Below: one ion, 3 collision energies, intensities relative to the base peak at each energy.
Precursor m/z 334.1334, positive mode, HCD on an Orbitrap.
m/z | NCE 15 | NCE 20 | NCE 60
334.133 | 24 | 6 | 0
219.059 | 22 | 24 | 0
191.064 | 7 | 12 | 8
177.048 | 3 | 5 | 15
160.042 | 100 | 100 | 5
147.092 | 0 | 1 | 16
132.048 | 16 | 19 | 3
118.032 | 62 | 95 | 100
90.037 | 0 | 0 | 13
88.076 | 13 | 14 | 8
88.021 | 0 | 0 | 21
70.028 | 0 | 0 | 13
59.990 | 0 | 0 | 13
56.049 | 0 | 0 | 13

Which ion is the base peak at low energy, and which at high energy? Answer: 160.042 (C6H10NO2S+) and 118.032 (C4H8NOS+), respectively.
1. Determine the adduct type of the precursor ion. [M+H]+
2. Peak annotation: 160.042 C6H10NO2S+, 132.048 C5H10NOS+, 118.032 C4H8NOS+, 90.037 C3H8NS+, 88.076 C4H10NO+, 88.021 C3H6NS+, 70.028 C3H4NO+, 59.990 CH2NS+
3. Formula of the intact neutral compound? C15H19N5O2S
4. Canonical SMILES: Cc1cccc(C)c1-n1nnnc1SCC(=O)N1CCOCC1
